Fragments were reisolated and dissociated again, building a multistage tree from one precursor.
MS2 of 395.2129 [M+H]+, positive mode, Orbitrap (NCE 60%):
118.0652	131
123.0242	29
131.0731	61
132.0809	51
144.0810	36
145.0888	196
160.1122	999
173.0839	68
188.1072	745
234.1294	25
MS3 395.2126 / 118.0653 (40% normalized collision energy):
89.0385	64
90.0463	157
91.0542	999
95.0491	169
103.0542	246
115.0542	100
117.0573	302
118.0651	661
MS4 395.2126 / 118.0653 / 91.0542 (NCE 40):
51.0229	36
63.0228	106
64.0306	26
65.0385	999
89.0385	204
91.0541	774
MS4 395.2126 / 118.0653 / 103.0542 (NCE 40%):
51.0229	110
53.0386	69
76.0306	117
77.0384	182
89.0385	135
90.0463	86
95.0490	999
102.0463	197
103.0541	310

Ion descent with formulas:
C24H28FN2O2+, minus C16H20FNO2 gives C8H8N+, minus CHN gives C7H7+
C24H28FN2O2+, minus C16H20FNO2 gives C8H8N+, minus HN gives C8H7+
- Molecular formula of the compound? C24H27FN2O2
- Chemical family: Carbonyl compounds
- What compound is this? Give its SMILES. CC1(C)C(=O)N(CCN2CCC(C(=O)c3ccc(F)cc3)CC2)c2ccccc21
